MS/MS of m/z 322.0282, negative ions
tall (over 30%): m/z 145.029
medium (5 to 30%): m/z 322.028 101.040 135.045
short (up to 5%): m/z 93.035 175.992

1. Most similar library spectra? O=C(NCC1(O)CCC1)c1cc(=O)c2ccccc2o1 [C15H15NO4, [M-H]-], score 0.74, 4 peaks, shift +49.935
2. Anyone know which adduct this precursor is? [M-H]-
3. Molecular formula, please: C16H9N3O3S
4. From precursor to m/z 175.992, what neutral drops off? C9H6O2
5. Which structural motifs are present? amide; benzene ring
6. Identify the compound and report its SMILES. O=C(Nc1ccc2nsnc2c1)c1coc2ccccc2c1=O
7. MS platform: Orbitrap ID-X, MSn scans merged into one pseudo-MS2
8. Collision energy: merged NCE 20/40/45/60
